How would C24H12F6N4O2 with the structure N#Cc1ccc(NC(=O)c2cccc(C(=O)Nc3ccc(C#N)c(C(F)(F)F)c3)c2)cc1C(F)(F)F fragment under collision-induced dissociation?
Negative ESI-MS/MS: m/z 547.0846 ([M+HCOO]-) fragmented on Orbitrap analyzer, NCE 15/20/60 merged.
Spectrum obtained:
501.0769:999[C24H11F6N4O2-] 289.0585:112 287.0428:21 226.0469:24 211.0121:270[C9H2F3N2O-] 191.0059:103[C9HF2N2O-] 186.0169:32[C8H3F3NO-] 185.0329:466[C8H4F3N2-]
